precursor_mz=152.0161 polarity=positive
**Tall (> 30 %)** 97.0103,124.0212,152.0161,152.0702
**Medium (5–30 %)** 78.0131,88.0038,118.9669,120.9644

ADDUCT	[M+H-H2O]+
CANDIDATE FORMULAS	C7H7NO2S (-2.1 ppm), C5HF2N5 (-3.6 ppm), C4H5F2NO4 (+4.3 ppm)
FORMULA	C7H7NO2S
SMILES	O=C(O)c1scnc1C1CC1
INSTRUMENT	Orbitrap ID-X
COLLISION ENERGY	20% (normalized)
